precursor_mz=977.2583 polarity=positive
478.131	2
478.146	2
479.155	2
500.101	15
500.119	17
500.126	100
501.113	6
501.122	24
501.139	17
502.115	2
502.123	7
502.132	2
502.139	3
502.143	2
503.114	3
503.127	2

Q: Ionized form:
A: [2M+Na]+
Q: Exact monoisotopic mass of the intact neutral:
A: 477.1358
Q: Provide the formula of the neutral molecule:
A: C25H23N3O5S
Q: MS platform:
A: Bruker timsTOF Pro 2
Q: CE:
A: 20 eV
Q: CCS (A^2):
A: 286.0
